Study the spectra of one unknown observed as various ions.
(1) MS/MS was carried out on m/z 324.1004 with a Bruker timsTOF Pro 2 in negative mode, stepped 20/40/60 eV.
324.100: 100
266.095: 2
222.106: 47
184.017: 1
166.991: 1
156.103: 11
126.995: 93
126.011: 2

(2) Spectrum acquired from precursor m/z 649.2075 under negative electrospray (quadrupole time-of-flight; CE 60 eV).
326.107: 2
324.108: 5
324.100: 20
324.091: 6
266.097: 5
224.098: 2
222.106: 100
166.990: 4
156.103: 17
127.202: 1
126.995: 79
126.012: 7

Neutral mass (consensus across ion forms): 325.1077 from 324.1004 as [M-H]-; 325.1074 from 649.2075 as [2M-H]-
1. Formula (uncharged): C16H20ClNO4
2. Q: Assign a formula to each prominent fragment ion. from the [2M-H]- precursor, 324.100 C16H19ClNO4-; 222.106 C13H17ClN-; 166.990 C8H4ClO2-; 156.103 C8H14NO2-; 126.995 C6H4ClO-
3. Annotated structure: O=C(O)CC1CCCN(C(=O)COc2ccc(Cl)cc2)CC1
